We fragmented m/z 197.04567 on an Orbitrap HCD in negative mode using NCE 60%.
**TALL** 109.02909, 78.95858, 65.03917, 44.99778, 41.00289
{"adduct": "[M+HCOO]-", "candidate_formulas": "C8H8O3 (+0.8 ppm), C6H10F2S (+2.2 ppm)", "formula": "C8H8O3", "fragments": "109.02909 C6H5O2-; 65.03917 C5H5-; 41.00289 C2HO-", "class": "Carbonyl compounds", "groups": "ketone; phenol; benzene ring", "smiles": "CC(=O)c1cc(O)cc(O)c1", "name": "3',5'-Dihydroxyacetophenone"}
